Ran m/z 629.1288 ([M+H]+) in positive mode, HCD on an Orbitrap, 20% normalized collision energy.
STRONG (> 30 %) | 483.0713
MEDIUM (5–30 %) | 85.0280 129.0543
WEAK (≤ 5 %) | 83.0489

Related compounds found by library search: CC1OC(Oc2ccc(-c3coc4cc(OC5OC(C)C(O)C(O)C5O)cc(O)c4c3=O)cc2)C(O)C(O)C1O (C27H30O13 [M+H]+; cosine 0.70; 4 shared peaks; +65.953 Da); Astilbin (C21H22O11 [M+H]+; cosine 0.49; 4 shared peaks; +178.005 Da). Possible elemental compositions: C33H24O13 (-0.3 ppm), C19H26F6N6O7S2 (+1.1 ppm), C17H29ClF3N8O8PS (+1.3 ppm), C27H29Cl2F3N6S2 (-1.4 ppm), C33H23F6O4P (-3.6 ppm); 583 CHNOPSFCl formulas within 5 ppm. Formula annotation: C33H24O13. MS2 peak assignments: 483.0713 C27H15O9+; 129.0543 C6H9O3+; 85.0280 C4H5O2+; 83.0489 C5H7O+. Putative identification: Edgeworoside A. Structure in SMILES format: CC1OC(Oc2ccc3ccc(=O)oc3c2-c2c(O)ccc3cc(Oc4ccc5ccc(=O)oc5c4)c(=O)oc23)C(O)C(O)C1O. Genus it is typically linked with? Edgeworthia.
